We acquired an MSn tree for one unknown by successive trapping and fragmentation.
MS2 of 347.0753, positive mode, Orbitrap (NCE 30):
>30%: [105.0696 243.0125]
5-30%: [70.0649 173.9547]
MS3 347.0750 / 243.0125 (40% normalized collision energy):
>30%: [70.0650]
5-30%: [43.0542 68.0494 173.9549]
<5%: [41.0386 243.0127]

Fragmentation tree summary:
C17H20BrN2O+, minus C8H8 gives C9H12BrN2O+
Question: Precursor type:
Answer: [M+H]+
Question: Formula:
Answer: C17H19BrN2O
Question: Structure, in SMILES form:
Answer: CC(c1ccccc1)N1CCC(Oc2ccncc2Br)C1
